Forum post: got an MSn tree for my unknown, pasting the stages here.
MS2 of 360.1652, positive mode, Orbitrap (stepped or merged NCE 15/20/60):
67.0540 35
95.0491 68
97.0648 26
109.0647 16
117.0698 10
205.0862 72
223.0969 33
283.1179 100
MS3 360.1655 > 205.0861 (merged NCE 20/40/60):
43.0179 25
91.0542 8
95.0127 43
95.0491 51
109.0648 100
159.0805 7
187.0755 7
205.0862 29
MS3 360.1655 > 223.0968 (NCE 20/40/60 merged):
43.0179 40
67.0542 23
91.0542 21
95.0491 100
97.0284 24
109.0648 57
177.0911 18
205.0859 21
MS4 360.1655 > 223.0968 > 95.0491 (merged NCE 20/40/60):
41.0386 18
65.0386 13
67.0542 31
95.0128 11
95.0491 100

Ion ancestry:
C16H26NO8+ -(C4H13NO5)-> C12H13O3+
C16H26NO8+ -(C4H11NO4)-> C12H15O4+ -(C6H8O3)-> C6H7O+
Question: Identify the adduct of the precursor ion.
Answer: [M+NH4]+
Question: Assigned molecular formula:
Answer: C16H22O8
Question: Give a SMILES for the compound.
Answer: CC(=O)OC(C)C(C=CC(O)C(O)C1CC=CC(=O)O1)OC(C)=O
Question: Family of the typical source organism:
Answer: Lamiaceae
